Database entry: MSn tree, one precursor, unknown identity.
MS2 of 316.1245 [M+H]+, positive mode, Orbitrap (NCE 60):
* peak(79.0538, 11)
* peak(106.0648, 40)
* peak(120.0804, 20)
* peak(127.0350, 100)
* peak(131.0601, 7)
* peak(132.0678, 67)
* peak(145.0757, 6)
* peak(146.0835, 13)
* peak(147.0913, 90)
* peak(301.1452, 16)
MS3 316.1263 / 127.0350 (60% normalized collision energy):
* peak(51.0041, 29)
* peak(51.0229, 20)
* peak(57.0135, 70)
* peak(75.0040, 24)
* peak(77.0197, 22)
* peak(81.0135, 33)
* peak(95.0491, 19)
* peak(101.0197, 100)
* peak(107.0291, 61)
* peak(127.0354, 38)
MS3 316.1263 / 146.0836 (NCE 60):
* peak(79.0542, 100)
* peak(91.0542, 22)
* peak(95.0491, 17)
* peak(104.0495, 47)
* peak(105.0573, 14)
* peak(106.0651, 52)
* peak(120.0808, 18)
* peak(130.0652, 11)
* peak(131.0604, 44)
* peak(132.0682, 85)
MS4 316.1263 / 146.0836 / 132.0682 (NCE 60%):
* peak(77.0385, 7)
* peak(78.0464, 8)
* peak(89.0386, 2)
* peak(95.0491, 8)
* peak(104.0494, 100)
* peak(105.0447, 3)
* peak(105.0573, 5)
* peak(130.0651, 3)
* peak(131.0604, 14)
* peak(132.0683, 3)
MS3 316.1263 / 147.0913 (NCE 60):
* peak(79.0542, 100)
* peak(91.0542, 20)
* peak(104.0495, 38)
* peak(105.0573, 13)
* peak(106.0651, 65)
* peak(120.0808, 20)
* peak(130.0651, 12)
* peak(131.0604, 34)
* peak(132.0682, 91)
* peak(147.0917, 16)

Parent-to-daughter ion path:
C17H16F2N3O+, minus C10H11N3O gives C7H5F2+
C17H16F2N3O+, minus C8H6F2NO gives C9H10N2+, minus CH2 gives C8H8N2+
C17H16F2N3O+, minus C8H5F2NO gives C9H11N2+
formula	C17H15F2N3O
smiles	Cn1cc(NC(=O)NCc2c(F)cccc2F)c2ccccc21
